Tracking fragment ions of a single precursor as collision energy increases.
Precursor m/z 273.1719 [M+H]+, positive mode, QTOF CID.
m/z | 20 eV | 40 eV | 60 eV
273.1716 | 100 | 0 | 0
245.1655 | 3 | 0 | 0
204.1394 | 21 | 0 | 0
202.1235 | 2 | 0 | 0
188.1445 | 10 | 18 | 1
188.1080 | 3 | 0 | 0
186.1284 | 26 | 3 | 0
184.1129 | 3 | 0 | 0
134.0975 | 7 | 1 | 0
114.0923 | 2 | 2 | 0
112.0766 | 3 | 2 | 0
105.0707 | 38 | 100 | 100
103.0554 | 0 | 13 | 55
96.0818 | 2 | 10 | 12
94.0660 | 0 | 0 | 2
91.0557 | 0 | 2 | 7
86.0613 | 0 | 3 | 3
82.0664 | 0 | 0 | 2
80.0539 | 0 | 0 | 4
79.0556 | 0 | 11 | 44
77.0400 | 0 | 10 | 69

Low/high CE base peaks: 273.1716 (C15H21N4O+) / 105.0707 (C8H9+).
Formula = C15H20N4O
Smiles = OC1(Cn2ccnn2)CCN(CCc2ccccc2)C1
